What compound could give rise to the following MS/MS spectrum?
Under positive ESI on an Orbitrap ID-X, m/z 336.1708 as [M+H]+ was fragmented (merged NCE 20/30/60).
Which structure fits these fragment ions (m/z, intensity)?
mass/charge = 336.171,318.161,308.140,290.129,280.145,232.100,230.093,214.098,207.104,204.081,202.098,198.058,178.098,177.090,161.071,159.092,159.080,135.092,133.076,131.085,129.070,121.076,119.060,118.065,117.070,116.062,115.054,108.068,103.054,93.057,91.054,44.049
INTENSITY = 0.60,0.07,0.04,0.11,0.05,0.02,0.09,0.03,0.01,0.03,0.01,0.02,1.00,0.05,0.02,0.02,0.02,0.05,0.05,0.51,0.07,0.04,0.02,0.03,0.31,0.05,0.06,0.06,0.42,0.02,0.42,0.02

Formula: C20H21N3O2
Smiles: O=C1NCCN1c1cccc(NC(=O)C2(c3ccccc3)CCC2)c1
